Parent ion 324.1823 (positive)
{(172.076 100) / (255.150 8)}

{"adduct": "[M+H]+", "formula": "C18H21N5O", "fragments": "255.150 C16H19N2O+; 172.076 C11H10NO+", "smiles": "CCn1cc(C(=O)N2CCCC2Cn2cncn2)c2ccccc21", "instrument": "Bruker timsTOF Pro 2", "collision_energy": "20 eV", "ccs": "179.5"}
